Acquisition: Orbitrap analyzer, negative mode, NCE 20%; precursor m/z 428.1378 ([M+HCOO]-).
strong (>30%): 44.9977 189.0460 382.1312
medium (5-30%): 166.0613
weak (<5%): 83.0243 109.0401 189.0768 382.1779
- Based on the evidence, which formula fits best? C19H18FN5O3
- Structural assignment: Cc1cc(=O)n(CC(=O)NCCn2nc(-c3ccc(F)cc3)ccc2=O)cn1
